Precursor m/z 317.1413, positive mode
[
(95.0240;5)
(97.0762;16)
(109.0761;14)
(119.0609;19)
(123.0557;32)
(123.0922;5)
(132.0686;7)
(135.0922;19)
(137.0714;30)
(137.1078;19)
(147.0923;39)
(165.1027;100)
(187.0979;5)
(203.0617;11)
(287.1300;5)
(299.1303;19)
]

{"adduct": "[M+H]+", "candidate_formulas": "C16H17FN4O2 (+1.5 ppm), C10H19F3N4O4 (-5.7 ppm), C13H23F3O3S (+6.4 ppm); 47 CHNOPSFCl formulas within 10 ppm", "formula": "C16H17FN4O2", "name": "N-[(2S,3S)-2-(1-ethyl-1H-imidazol-2-yl)oxolan-3-yl]-5-fluoro-1,3-benzoxazol-2-amine", "smiles": "CCn1ccnc1C1OCCC1Nc1nc2cc(F)ccc2o1", "instrument": "Bruker timsTOF Pro 2", "collision_energy": "40 eV", "ccs": "170.1"}
